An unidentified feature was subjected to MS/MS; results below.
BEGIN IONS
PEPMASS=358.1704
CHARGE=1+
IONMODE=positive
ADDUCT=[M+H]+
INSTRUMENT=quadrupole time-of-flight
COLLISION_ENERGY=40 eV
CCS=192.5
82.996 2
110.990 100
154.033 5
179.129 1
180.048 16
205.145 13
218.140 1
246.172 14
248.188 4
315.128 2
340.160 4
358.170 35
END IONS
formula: C18H23N5OS
groups: amide, aniline nitrogen, piperidine, piperazine, thiophene, pyrimidine
smiles: O=C(c1ccsc1)N1CCN(c2cc(N3CCCCC3)ncn2)CC1
